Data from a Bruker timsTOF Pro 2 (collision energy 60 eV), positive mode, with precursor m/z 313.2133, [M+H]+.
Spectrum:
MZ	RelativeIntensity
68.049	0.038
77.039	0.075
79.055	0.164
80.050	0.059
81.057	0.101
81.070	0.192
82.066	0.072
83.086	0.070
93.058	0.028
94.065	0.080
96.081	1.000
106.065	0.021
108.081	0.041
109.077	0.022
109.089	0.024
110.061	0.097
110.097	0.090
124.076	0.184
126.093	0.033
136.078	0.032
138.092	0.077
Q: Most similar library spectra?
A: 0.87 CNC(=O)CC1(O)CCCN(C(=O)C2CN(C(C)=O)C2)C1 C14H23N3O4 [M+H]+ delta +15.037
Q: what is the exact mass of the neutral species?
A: 312.2049
Q: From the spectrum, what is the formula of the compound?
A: C16H28N2O4
Q: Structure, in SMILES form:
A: CNC(=O)CC1(O)CCCN(C(=O)COCC2CCCC2)C1
